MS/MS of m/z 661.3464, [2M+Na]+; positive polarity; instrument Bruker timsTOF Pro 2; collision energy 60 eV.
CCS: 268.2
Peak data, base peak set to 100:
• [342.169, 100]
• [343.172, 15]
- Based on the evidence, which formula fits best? C18H25NO4
- Peak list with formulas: 342.169 C18H25NNaO4+
